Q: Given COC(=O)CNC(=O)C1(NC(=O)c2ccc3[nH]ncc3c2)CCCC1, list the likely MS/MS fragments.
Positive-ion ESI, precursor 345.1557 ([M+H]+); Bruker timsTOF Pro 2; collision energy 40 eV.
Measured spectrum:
+++ > 30 %: [228.113 [C13H14N3O+]; 145.040 [C8H5N2O+]]
++ 5–30 %: [119.061 [C7H7N2+]; 117.045 [C7H5N2+]]
